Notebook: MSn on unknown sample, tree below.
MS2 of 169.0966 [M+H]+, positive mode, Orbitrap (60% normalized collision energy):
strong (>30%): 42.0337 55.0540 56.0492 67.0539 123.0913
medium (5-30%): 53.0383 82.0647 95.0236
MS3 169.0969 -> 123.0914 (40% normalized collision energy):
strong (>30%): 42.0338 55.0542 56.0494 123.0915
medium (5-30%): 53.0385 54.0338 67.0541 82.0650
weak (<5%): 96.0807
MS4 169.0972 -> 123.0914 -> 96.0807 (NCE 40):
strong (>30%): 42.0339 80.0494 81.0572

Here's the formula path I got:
C8H13N2O2+ -(CH2O2)-> C7H11N2+ -(CHN)-> C6H10N+
FORMULA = C8H12N2O2
SMILES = C(C(=O)O)n1nc(C)c(C)c1C
